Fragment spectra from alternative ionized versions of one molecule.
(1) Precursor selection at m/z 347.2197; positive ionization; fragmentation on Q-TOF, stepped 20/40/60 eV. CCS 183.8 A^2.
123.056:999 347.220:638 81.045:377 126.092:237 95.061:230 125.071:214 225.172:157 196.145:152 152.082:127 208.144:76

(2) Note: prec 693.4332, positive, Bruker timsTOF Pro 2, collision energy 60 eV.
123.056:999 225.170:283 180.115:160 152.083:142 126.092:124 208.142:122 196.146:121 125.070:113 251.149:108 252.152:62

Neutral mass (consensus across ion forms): 346.2124 from 347.2197 as [M+H]+; 346.2130 from 693.4332 as [2M+H]+
Molecular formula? C17H26N6O2
Fragment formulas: from the [M+H]+ precursor, 126.092 C7H12NO+; 125.071 C6H9N2O+; 123.056 C6H7N2O+; 95.061 C5H7N2+; 81.045 C4H5N2+
Resolved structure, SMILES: c1(C2C(CNC(=O)CCc3c[nH]cn3)OCCN2CC)ccnn1C
So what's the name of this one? N-{[(2S,3S)-4-ethyl-3-(1-methyl-1H-pyrazol-5-yl)morpholin-2-yl]methyl}-3-(1H-imidazol-4-yl)propanamide
